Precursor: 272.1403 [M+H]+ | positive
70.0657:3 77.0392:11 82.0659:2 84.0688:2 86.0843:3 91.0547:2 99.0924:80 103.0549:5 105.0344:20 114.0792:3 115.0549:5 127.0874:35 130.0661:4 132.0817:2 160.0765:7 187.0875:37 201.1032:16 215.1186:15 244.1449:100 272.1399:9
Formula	C15H17N3O2
Fragments	244.1449 C14H18N3O+, 215.1186 C13H15N2O+, 201.1032 C12H13N2O+, 187.0875 C11H11N2O+, 160.0765 C10H10NO+, 127.0874 C6H11N2O+, 99.0924 C5H11N2+, 77.0392 C6H5+
Neutral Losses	CO (carbon monoxide) to 244.1449
Groups	lactam; tertiary amine; benzene ring; piperazine
Smiles	CC1CN(Cc2cc(-c3ccccc3)on2)CC(=O)N1
Instrument	Bruker timsTOF Pro 2
Collision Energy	stepped 20/40/60 eV
